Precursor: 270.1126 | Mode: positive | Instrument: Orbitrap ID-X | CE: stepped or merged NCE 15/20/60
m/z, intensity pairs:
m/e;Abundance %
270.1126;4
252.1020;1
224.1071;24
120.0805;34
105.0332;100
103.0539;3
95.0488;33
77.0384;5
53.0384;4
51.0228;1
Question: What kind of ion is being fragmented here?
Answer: [M+H]+
Question: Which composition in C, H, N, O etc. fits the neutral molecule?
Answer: C16H15NO3
Question: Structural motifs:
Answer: carboxylic acid; amide; benzene ring
Question: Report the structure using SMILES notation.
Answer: O=C(NC(Cc1ccccc1)C(=O)O)c1ccccc1
Question: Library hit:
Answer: N-Benzoyl-l-phenylalanine
